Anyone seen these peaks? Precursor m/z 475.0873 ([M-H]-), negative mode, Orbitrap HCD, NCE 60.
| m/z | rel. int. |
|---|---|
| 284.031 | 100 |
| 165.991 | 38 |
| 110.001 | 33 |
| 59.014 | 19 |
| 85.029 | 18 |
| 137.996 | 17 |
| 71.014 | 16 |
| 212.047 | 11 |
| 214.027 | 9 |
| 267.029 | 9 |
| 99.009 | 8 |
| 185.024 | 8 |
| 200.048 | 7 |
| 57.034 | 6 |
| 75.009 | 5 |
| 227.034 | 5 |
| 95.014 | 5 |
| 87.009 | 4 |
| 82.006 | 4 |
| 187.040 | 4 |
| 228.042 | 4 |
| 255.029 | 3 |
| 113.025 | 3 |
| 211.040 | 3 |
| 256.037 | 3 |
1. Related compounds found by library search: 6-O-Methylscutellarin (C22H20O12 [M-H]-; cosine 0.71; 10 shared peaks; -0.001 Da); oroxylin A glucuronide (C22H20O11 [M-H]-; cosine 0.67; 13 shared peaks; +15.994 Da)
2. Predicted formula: C22H20O12
3. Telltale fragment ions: 59.014 = acetate or sugar cross-ring ion
4. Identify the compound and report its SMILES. O=C(O)C1OC(Oc2cc3oc(-c4ccccc4O)cc(=O)c3c(O)c2OC)C(O)C(O)C1O
